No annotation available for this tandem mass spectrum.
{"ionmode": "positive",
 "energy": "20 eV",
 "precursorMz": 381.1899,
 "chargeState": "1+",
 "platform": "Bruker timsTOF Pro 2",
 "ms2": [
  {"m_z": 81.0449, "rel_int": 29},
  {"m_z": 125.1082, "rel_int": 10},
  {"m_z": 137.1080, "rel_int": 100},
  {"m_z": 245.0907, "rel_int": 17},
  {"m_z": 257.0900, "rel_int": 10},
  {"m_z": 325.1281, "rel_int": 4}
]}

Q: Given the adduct [M+H]+, what is the neutral mass? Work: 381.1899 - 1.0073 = 380.1826 Da.
Formula: C19H23F3N4O, +0.6 ppm, RDBE 9 (one of 69 candidates at 10 ppm).
Annotated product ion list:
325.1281 C15H16F3N4O+, loss of butene (C4H8)
257.0900 C12H12F3N2O+, loss of C7H12N2
245.0907 C11H12F3N2O+, loss of C8H12N2
125.1082 C7H13N2+, loss of C12H11F3N2O
81.0449 C4H5N2+, loss of C15H19F3N2O
Portions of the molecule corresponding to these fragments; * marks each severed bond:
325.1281 *n1cc(CNC2CCN(c3ccccc3C(F)(F)F)C2=O)cn1
257.0900 *CNC1CCN(c2ccccc2C(F)(F)F)C1=O
245.0907 *NC1CCN(c2ccccc2C(F)(F)F)C1=O
125.1082 *c1cnn(C(C)(C)C)c1
Everything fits 3-{[(1-tert-butyl-1H-pyrazol-4-yl)methyl]amino}-1-[2-(trifluoromethyl)phenyl]pyrrolidin-2-one, C19H23F3N4O, SMILES FC(F)(F)c1ccccc1N1CCC(NCc2cnn(C(C)(C)C)c2)C1=O.
